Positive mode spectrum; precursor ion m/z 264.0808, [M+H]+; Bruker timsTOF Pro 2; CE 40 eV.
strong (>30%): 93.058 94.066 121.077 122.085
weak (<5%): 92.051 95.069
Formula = C12H13N3O2S
Smiles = Cc1cccc(N(C)S(=O)(=O)c2cccnc2)n1
